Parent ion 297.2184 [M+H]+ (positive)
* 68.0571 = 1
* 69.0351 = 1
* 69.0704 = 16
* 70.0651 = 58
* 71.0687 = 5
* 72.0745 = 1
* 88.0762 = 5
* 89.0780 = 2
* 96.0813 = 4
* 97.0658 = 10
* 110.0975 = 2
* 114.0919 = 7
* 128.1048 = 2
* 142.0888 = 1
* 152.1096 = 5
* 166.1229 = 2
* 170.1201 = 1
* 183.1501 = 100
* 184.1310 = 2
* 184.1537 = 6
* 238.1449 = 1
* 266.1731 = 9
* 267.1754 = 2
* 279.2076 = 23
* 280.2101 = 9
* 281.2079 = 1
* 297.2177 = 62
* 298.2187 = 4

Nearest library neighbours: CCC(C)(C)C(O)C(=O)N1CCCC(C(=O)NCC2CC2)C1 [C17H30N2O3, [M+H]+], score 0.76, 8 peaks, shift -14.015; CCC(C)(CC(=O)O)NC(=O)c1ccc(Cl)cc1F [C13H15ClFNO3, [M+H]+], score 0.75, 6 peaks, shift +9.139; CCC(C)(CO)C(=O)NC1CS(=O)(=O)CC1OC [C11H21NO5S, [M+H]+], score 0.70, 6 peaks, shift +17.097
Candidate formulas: C16H28N2O3 (+3.8 ppm), C14H25FN6 (-4.6 ppm), C11H29ClN6O (+6.7 ppm), C21H28O (-9.8 ppm); 12 CHNOPSFCl formulas within 10 ppm
Identify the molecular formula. C16H28N2O3
Assign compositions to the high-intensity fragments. 279.2076 C16H27N2O2+, 183.1501 C10H19N2O+, 70.0651 C4H8N+
Loss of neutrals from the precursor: H2O (water) to 279.2076
Identity: N-{2-hydroxy-3-[(1-methylcyclobutyl)formamido]propyl}-N,1-dimethylcyclobutane-1-carboxamide
Molecular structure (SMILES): CN(CC(O)CNC(=O)C1(C)CCC1)C(=O)C1(C)CCC1
Which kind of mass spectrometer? Bruker timsTOF Pro 2
CE: stepped 20/40/60 eV
CCS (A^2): 177.7
